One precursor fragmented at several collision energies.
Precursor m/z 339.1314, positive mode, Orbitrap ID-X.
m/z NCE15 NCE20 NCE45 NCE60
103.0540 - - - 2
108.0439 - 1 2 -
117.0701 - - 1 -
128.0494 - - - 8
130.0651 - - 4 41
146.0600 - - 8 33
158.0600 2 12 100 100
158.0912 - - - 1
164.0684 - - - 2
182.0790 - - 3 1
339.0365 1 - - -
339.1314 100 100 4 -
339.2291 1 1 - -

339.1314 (C17H18F3N2O2+) dominates at low energy and 158.0600 (C10H8NO+) at high energy.
ADDUCT	[M+H]+
FORMULA	C17H17F3N2O2
SMILES	O=C(c1cnc2ccccc2c1)N1CCCC(O)(C(F)(F)F)CC1
NAME	1-(quinoline-3-carbonyl)-4-(trifluoromethyl)azepan-4-ol
